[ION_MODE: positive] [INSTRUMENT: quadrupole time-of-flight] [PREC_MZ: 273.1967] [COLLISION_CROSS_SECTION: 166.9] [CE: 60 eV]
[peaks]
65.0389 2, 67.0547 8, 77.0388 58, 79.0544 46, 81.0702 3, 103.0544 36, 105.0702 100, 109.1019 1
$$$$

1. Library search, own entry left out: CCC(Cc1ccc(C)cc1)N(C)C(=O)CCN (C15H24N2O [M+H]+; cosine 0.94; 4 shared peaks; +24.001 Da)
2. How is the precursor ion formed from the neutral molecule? [M+H]+
3. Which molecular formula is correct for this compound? C17H24N2O
4. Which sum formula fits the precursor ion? C17H25N2O+
5. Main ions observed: 105.0702 C8H9+, 103.0544 C8H7+, 81.0702 C6H9+, 79.0544 C6H7+, 77.0388 C6H5+, 67.0547 C5H7+
6. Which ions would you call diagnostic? 77.0388 = phenyl
7. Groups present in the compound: urea; benzene ring
8. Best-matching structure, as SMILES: CC(NC(=O)NCCC1=CCCCC1)c1ccccc1
